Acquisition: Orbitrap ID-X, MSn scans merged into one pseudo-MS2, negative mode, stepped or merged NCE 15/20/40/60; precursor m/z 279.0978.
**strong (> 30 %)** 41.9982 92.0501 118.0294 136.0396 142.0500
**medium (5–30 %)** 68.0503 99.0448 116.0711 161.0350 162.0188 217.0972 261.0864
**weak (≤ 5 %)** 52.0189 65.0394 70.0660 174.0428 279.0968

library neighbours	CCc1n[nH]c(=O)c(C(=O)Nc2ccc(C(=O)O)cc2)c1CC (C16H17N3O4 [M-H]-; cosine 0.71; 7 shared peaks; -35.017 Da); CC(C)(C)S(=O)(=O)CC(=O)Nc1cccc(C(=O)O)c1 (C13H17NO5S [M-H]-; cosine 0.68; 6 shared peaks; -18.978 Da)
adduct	[M-H]-
candidate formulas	C16H21ClS (-0.6 ppm), C8H16F4N2O4 (+1.6 ppm), C14H17FN2OS (+1.8 ppm), C13H16N2O5 (-3.0 ppm), C13H22ClFOS (-4.7 ppm); 12 CHNOPSFCl formulas within 5 ppm
formula	C13H16N2O5
fragments	142.0500 C6H8NO3-; 136.0396 C7H6NO2-; 118.0294 C7H4NO-; 92.0501 C6H6N-; 41.9982 CNO-
smiles	CC(C)C(NC(=O)Nc1ccccc1C(=O)O)C(=O)O
